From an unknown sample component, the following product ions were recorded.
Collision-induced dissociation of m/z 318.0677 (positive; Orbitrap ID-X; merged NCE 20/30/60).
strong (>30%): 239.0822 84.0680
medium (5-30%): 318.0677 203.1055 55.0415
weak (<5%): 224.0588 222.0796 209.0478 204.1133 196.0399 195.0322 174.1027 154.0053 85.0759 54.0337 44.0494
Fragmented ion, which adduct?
[M+H]+
From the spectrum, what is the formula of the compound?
C12H16ClN3O3S
Structural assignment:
c1(C)c(OCC2=NCCN2)ccc(Cl)c1NS(C)(=O)=O
Which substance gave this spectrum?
Dabuzalgron
